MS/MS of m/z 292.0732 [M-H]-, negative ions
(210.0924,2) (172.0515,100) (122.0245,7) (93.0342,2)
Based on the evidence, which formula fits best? C16H11N3O3
Class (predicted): Organoheterocyclic compounds > Benzopyrans > 1-benzopyrans
Proposed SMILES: O=C(NN=Cc1coc2ccccc2c1=O)c1cccnc1
What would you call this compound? STAT5 Inhibitor
Instrument: Orbitrap ID-X
Which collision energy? 30% (normalized)
